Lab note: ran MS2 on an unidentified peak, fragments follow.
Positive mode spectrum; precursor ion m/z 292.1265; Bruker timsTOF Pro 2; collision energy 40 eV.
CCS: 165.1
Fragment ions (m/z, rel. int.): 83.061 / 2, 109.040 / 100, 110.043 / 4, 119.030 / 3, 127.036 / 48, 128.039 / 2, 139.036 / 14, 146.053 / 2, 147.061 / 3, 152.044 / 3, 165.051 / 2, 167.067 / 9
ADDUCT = [M+H]+
FORMULA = C15H15F2N3O
GROUPS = amide, benzene ring, pyrazole, aryl fluoride
SMILES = Cn1cc(C(=O)NCC2(c3ccc(F)cc3F)CC2)cn1
